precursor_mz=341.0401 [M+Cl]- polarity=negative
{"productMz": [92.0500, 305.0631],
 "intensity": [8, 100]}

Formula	C14H15ClN4S
Rdbe	9
Groups	benzene ring; imidazole; thiazole; aryl chloride
Smiles	Cc1cc(Cl)cc2sc(NCCCn3ccnc3)nc12
Instrument	Orbitrap ID-X
Collision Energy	20% (normalized)
